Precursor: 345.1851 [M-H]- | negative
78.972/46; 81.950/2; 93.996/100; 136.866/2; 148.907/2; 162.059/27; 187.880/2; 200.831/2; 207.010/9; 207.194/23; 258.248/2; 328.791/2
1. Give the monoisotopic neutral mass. 346.1926
2. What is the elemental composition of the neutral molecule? C16H30N2O4S
3. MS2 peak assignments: 162.059 C6H12NO2S-; 93.996 CH4NO2S-; 78.972 HNO2S-
4. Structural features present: amide; sulfonamide; piperidine
5. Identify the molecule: N-[2,2-dimethyl-3-(propan-2-yloxy)cyclobutyl]-1-methanesulfonylpiperidine-4-carboxamide
6. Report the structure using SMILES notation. CC(C)OC1CC(NC(=O)C2CCN(S(C)(=O)=O)CC2)C1(C)C
7. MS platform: Bruker timsTOF Pro 2
8. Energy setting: 60 eV
9. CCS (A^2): 188.4
